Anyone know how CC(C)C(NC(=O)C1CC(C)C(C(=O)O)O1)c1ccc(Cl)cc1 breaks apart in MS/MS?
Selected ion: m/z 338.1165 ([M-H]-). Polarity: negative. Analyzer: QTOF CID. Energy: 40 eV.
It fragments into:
#m/e,rel. int.,Annotation
72.9929,10,C2HO3-
99.0454,9,C5H7O2-
111.0006,17,C6H4Cl-
193.0293,33,
195.0093,8,
210.0320,6,C10H9ClNO2-
221.0613,11,
236.0852,28,C13H15ClNO-
238.0652,9,C12H13ClNO2-
251.0728,92,
264.1164,8,C15H19ClNO-
294.1272,53,C16H21ClNO2-
295.0632,9,C14H14ClNO4-
338.1177,100,C17H21ClNO4-
